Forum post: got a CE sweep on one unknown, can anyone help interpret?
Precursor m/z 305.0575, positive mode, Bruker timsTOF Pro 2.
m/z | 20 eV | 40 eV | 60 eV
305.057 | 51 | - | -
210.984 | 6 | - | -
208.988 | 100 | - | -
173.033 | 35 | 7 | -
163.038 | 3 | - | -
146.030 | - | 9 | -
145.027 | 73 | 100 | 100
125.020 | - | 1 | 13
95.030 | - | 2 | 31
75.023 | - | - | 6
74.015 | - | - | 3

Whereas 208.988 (C7H4F3O2S+) is the most intense fragment under gentle conditions, 145.027 (C7H4F3+) prevails under harsh ones.
What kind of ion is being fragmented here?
[M+H-CH3OH]+
Product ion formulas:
208.988 C7H4F3O2S+; 145.027 C7H4F3+
What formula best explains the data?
C13H15F3N2O3S
Inferred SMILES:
COCCN(CCC#N)S(=O)(=O)c1cccc(C(F)(F)F)c1
